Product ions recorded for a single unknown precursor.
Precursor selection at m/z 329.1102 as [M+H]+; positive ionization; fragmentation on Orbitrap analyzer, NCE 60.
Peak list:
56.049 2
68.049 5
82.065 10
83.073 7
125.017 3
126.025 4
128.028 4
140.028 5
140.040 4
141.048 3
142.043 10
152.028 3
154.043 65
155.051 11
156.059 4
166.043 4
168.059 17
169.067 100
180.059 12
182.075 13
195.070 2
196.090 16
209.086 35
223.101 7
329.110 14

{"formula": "C13H20N4O2S2", "smiles": "CSc1nccc(N2CCCN(S(=O)(=O)C3CC3)CC2)n1"}
